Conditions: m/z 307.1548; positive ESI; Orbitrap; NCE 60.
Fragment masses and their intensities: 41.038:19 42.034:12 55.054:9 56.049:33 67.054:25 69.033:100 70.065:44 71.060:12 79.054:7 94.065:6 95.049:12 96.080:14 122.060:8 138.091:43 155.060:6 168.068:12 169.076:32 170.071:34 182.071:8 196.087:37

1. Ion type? [M+H]+
2. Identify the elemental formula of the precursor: C18H19N4O+
3. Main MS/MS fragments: 196.087 C12H10N3+, 170.071 C10H8N3+, 169.076 C11H9N2+, 138.091 C8H12NO+, 70.065 C4H8N+, 69.033 C4H5O+, 56.049 C3H6N+, 41.038 C3H5+
4. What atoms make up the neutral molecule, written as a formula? C18H18N4O
5. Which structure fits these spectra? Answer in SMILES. N#Cc1cnc2ccccc2c1N1CCN(C(=O)C2CC2)CC1
